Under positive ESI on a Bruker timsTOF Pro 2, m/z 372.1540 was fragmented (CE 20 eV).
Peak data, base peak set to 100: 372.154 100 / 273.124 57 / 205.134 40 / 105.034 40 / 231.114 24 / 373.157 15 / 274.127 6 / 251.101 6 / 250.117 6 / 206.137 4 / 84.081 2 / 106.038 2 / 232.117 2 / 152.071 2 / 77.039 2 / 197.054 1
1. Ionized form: [M+H]+
2. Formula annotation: C17H20F3N3O3
3. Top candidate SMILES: O=C(CC(=O)N1CCC(NC(=O)c2ccccc2)CC1)NCC(F)(F)F
4. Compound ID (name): N-(1-{2-[(2,2,2-trifluoroethyl)carbamoyl]acetyl}piperidin-4-yl)benzamide
